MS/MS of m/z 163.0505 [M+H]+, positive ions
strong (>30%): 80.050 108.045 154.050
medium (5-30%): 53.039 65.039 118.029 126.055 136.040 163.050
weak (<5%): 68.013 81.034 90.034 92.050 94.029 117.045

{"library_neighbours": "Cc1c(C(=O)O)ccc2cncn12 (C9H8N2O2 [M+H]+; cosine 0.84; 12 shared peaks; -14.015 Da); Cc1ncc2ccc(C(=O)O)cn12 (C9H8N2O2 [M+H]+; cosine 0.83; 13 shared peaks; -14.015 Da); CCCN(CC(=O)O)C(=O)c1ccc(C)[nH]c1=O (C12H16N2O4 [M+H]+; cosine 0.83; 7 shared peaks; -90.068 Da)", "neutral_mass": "162.0429", "formula": "C8H6N2O2", "fragments": "117.045 C7H5N2+", "groups": "carboxylic acid; pyridine; imidazole", "smiles": "O=C(O)c1ccc2cncn2c1", "name": "Imidazo[1,5-a]pyridine-6-carboxylic acid", "instrument": "Orbitrap ID-X", "collision_energy": "NCE 45%"}
